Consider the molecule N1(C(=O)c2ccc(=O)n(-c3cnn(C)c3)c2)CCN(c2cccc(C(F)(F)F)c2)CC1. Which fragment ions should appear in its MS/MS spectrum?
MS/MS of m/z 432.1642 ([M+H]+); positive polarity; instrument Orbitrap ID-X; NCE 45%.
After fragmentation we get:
202.0614	100	C10H8N3O2+
204.0770	45	C10H10N3O2+
174.0664	24	C9H8N3O+
150.0663	9
161.0347	8	C8H5N2O2+
293.0903	7
175.0505	7	C9H7N2O2+
176.0821	5	C9H10N3O+
147.0554	4	C8H7N2O+
133.0397	3	C7H5N2O+
95.0127	3
162.0548	3	C9H8NO2+
146.0598	2
146.0715	2	C8H8N3+
162.0668	2
108.0558	2
